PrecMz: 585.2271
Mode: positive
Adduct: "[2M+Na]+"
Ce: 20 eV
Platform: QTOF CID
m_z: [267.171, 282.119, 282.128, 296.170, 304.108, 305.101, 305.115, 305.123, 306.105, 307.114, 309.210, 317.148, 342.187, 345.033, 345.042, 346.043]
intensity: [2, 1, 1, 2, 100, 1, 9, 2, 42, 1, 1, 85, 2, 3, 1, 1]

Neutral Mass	281.1183
Formula	C15H20ClNO2
